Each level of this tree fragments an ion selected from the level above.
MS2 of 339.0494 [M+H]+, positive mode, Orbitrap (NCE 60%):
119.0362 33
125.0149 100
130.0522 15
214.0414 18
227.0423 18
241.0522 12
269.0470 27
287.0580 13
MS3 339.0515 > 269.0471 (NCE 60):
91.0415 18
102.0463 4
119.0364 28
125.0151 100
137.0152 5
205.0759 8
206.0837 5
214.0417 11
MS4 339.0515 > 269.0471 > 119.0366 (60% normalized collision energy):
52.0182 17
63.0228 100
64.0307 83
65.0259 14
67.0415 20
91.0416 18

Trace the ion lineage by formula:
C16H11ClF3N2O+ -(CHF3)-> C15H10ClN2O+
{"formula": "C16H10ClF3N2O", "smiles": "O=C(c1nc(Cc2ccc(Cl)cc2)n2ccccc12)C(F)(F)F"}
